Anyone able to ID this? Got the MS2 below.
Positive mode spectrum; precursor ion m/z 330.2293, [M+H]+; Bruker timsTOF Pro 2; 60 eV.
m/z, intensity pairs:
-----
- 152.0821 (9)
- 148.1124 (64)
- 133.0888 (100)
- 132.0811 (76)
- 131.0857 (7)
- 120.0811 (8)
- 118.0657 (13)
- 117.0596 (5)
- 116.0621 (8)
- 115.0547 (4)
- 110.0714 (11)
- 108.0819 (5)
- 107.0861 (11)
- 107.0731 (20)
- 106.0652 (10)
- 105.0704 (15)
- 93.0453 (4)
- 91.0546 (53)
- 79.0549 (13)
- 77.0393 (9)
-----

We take [M+H]+, so the intact neutral weighs 330.2293 - 1.0073 = 329.2220 Da.
Filtering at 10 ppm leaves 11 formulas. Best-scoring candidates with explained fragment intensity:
C18H27N5O +1.4 ppm, 99%
C15H28FN5O2 -2.1 ppm, 77%
C16H32N3O2P -3.6 ppm, 76%
In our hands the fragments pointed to C18H27N5O: +1.4 ppm, RDBE 8.
Observed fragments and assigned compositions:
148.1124 C10H14N+, loss of C8H14N4O
133.0888 C9H11N+, loss of C9H17N4O
132.0811 C9H10N+, loss of C9H18N4O
118.0657 C8H8N+, loss of C10H20N4O
110.0714 C5H8N3+, loss of C13H20N2O
107.0731 C7H9N+, loss of C11H19N4O
106.0652 C7H8N+, loss of C11H20N4O
105.0704 C8H9+, loss of C10H19N5O
91.0546 C7H7+, loss of C11H21N5O
Here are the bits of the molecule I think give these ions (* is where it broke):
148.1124 *Cc1ccc(C(C)C)nc1C
133.0888 *c1ccc(C(C)C)nc1C
132.0811 *c1ccc(C(C)C)nc1C
110.0714 *CCC(*)c1ncn[nH]1
These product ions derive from Cc1nc(C(C)C)ccc1CN(C)CC1OCCC1c1ncn[nH]1, molecular formula C18H27N5O.
Isomeric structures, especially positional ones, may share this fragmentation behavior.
